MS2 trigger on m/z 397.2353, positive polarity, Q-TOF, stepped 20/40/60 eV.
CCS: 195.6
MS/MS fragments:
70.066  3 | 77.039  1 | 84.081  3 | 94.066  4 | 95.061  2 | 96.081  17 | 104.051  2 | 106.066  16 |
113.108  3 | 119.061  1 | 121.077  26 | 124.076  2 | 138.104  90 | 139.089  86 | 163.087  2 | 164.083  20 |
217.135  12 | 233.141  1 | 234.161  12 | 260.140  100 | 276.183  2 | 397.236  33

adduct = [M+H]+
neutral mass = 396.2274
precursor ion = C21H29N6O2+
fragments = 260.140 C14H18N3O2+; 217.135 C13H17N2O+; 164.083 C8H10N3O+; 139.089 C7H11N2O+; 138.104 C7H12N3+; 121.077 C7H9N2+; 106.066 C7H8N+; 96.081 C6H10N+
diagnostic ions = 84.081 = tetrahydropyridinium (piperidine type)
formula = C21H28N6O2
rdbe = 11
groups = amide, tertiary amine, urea, benzene ring, piperidine, imidazole
smiles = O=C(CN1CCC(NC(=O)NC2CCc3[nH]cnc3C2)CC1)Nc1ccccc1
